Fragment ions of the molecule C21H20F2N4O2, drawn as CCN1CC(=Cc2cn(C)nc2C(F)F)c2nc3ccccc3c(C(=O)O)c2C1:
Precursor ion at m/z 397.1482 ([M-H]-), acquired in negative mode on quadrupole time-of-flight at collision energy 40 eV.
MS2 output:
[353.160] 100 "C20H19F2N4-"; [323.112] 35 "C18H13F2N4-"; [324.120] 30; [193.078] 15; [269.085] 14; [325.127] 13 "C18H15F2N4-"; [131.042] 10 "C5H5F2N2-"; [221.108] 9 "C15H13N2-"; [270.098] 7; [91.031] 7 "C5H3N2-"; [283.099] 6 "C18H11N4-"; [303.105] 6 "C18H12FN4-"; [309.096] 6 "C17H11F2N4-"; [285.114] 5 "C18H13N4-"; [273.115] 5; [180.069] 5 "C12H8N2-"
